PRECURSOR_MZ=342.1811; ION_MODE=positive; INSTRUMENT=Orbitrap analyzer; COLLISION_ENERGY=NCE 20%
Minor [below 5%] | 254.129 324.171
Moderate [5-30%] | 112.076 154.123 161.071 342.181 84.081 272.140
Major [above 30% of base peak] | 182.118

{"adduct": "[M+H]+", "formula": "C19H23N3O3", "fragments": "182.118 C10H16NO2+, 161.071 C9H9N2O+, 154.123 C9H16NO+, 112.076 C6H10NO+, 84.081 C5H10N+", "smiles": "C1CC(C(=O)Nc2cccc3c(=O)[nH]ccc23)CN(C(=O)CCC)C1"}
